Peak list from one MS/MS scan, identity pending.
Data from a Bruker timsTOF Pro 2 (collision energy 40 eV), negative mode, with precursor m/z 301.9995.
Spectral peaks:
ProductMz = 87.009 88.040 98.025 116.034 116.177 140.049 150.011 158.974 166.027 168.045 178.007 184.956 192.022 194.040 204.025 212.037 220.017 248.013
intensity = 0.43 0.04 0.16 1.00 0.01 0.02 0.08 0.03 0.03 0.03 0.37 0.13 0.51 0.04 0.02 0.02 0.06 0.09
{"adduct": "[M-H]-", "neutral_mass": "303.0065", "precursor_ion": "C12H10Cl2NO4-", "fragments": "248.013 C12H7ClNO3-; 192.022 C10H7ClNO-; 184.956 C8H3Cl2O-; 178.007 C9H5ClNO-; 150.011 C8H5ClN-; 116.034 C4H6NO3-; 98.025 C4H4NO2-; 87.009 C3H3O3-", "formula": "C12H11Cl2NO4", "rdbe": "7", "groups": "carboxylic acid; amide; alcohol; benzene ring; aryl chloride", "smiles": "O=C(Cc1c(Cl)cccc1Cl)N1CC(O)(C(=O)O)C1"}
